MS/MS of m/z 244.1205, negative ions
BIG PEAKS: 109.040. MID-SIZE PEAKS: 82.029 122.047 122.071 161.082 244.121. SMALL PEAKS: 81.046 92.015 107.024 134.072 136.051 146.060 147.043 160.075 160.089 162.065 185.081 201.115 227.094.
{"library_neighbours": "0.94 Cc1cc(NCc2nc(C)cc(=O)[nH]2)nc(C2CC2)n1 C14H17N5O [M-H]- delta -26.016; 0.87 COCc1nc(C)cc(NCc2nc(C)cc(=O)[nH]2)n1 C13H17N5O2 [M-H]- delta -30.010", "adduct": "[M-H]-", "candidate_formulas": "C12H15N5O (+0.5 ppm), C11H19NO5 (+5.9 ppm), C10H20N3O2P (-6.3 ppm), C6H17F2N5O3 (-8.9 ppm); 8 CHNOPSFCl formulas within 10 ppm", "formula": "C12H15N5O", "fragments": "227.094 C12H11N4O-; 122.071 C6H8N3-; 109.040 C5H5N2O-", "smiles": "Cc1cc(NCc2nc(C)cc(=O)[nH]2)nc(C)n1", "name": "2-{[(2,6-dimethylpyrimidin-4-yl)amino]methyl}-6-methyl-3,4-dihydropyrimidin-4-one", "instrument": "Bruker timsTOF Pro 2", "collision_energy": "40 eV", "ccs": "165.7"}
